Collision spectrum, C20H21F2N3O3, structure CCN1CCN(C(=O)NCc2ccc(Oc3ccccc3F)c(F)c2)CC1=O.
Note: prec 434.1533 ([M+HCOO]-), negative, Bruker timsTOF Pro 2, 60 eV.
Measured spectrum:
260.0542 5,
260.0492 9,
205.0461 59,
185.0395 8,
165.0346 15,
165.0233 75,
164.0156 100,
136.0202 88,
127.0880 19,
125.0711 19,
111.0251 89,
68.0499 5
CCS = 203.5
